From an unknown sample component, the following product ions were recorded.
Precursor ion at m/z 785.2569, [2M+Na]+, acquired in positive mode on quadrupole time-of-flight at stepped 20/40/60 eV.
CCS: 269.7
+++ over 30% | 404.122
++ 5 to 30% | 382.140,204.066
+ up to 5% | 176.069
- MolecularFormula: C20H19N3O5
- Molecular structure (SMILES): NC(=O)C1CN(C(=O)CCCn2c(=O)oc3ccccc32)c2ccccc2O1
